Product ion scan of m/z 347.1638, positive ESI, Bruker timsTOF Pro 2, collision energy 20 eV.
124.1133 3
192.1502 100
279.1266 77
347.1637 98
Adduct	[M+H]+
Formula	C18H23ClN4O
Fragments	279.1266 C15H20ClN2O+, 192.1502 C11H18N3+
Rdbe	9
Smiles	CC(C(=O)Nc1ccccc1Cl)N1CCC(Cn2cccn2)CC1
